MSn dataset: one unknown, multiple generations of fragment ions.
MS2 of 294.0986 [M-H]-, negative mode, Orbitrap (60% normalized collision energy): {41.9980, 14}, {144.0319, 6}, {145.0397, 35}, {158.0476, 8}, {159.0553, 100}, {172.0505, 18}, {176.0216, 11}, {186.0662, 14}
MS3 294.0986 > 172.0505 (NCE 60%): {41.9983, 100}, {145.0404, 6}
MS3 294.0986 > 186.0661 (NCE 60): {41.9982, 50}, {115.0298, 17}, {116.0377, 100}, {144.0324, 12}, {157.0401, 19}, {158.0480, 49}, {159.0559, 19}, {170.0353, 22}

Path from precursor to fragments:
C15H12N5O2- -(C6H6N2O)-> C9H6N3O-
C15H12N5O2- -(C5H4N2O)-> C10H8N3O-
1. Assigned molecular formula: C15H13N5O2
2. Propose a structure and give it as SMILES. c1ccc2c(=O)nc(CN(C)C(=O)c3cnccn3)[nH]c2c1
